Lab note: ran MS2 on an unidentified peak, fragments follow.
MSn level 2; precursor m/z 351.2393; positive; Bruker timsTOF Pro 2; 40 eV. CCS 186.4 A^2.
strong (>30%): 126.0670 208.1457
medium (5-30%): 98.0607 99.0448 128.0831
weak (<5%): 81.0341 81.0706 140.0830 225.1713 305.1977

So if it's [M+H]+, the molecule itself is 351.2393 - 1.0073 = 350.2320 Da.
Within 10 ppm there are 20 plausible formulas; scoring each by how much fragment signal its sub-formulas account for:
C18H30N4O3 +0.7 ppm, 100%
C15H31FN4O4 -2.6 ppm, 99%
C12H31N8O2P +3.6 ppm, 100%
C11H27FN10O2 +5.1 ppm, 100%
Coverage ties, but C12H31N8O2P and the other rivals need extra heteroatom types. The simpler C18H30N4O3 is right (+0.7 ppm; RDBE 6).
Which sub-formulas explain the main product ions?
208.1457 C11H18N3O+, loss of C7H13NO2
128.0831 C5H10N3O+, loss of C13H21NO2
126.0670 C5H8N3O+, loss of C13H23NO2
99.0448 C5H7O2+, loss of C13H24N4O
98.0607 C5H8NO+, loss of C13H23N3O2
81.0706 C6H9+, loss of C12H22N4O3
The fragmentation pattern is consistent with CCOC1CC(C(=O)NC2CCCCC2Cc2nn(C)c(=O)n2C)C1, formula C18H30N4O3.
